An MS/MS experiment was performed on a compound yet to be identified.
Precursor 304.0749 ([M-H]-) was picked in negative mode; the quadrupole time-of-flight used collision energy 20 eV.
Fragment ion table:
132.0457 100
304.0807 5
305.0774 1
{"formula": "C16H16ClNO3", "smiles": "COc1cccc(Cl)c1C(=O)Nc1ccc(CCO)cc1"}
